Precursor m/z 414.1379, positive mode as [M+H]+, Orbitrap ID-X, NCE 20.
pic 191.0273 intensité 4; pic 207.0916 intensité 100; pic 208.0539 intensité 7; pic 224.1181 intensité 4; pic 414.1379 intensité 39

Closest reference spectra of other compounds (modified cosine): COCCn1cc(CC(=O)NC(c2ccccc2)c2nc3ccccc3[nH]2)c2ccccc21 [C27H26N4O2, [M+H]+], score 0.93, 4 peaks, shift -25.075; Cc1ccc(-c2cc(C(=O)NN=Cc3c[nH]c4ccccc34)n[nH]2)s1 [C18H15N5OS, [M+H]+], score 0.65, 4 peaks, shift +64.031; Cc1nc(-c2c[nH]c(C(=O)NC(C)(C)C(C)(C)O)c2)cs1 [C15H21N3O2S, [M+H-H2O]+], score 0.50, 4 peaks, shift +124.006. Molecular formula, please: C23H19N5OS. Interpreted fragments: 224.1181 C14H14N3+; 208.0539 C9H10N3OS+; 207.0916 C14H11N2+; 191.0273 C9H7N2OS+. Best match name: N-[1H-benzimidazol-2-yl(phenyl)methyl]-2-[2-(1H-pyrrol-1-yl)-1,3-thiazol-4-yl]acetamide. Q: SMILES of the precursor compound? O=C(Cc1csc(-n2cccc2)n1)NC(c1ccccc1)c1nc2ccccc2[nH]1.
